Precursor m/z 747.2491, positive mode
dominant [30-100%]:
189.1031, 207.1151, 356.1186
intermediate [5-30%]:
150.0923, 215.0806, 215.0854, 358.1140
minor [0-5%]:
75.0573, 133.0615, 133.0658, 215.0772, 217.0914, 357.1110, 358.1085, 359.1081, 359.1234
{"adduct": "[2M+H]+", "formula": "C19H20ClN3O3", "fragments": "189.1031 C11H13N2O+; 150.0923 C9H12NO+; 75.0573 C2H7N2O+", "smiles": "O=C(CNC(=O)NCc1ccc(Cl)cc1)NC1c2ccccc2CC1O", "instrument": "Bruker timsTOF Pro 2", "collision_energy": "40 eV", "ccs": "257.1"}
